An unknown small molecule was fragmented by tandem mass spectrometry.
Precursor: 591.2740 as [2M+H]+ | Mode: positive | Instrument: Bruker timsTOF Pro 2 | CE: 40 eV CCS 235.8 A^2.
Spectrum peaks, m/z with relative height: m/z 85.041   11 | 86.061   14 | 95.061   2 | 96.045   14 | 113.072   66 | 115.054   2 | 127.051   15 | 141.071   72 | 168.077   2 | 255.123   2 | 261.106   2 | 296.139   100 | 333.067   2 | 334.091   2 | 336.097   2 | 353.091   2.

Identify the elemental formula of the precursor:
C34H35N6O4+
Annotated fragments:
296.139 C17H18N3O2+; 141.071 C11H9+; 113.072 C5H9N2O+
Molecular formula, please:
C17H17N3O2
Structural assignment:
Cc1noc(C)c1NC(=O)NCc1ccc2ccccc2c1
